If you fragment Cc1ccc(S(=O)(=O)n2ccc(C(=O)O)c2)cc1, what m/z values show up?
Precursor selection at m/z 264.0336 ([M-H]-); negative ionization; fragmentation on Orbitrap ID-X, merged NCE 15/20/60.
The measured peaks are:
mz_array = [56.980, 63.962, 64.019, 66.034, 91.055, 155.017, 156.081, 220.043, 264.033]
intensity_array = [13, 13, 3, 15, 4, 11, 2, 100, 16]
annotation = ["", "O2S-", "C4H2N-", "C4H4N-", "C7H7-", "C7H7O2S-", "", "C11H10NO2S-", "C12H10NO4S-"]
